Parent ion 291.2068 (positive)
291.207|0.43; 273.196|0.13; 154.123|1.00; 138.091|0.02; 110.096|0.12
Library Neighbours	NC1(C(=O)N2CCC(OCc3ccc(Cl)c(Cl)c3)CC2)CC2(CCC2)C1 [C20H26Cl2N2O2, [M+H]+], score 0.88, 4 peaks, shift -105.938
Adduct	[M+H]+
Neutral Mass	290.1994
Candidate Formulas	C17H26N2O2 (+0.3 ppm), C12H27ClN6 (+3.3 ppm), C14H27FN2O3 (-3.6 ppm); 4 CHNOPSFCl formulas within 5 ppm
Formula	C17H26N2O2
Fragments	273.196 C17H25N2O+, 154.123 C9H16NO+, 110.096 C7H12N+
Smiles	CCc1ccc(O)c(NC(=O)CC(C)C2CCCNC2)c1
Name	N-(5-ethyl-2-hydroxyphenyl)-3-(piperidin-3-yl)butanamide
Instrument	Orbitrap ID-X
Collision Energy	NCE 20
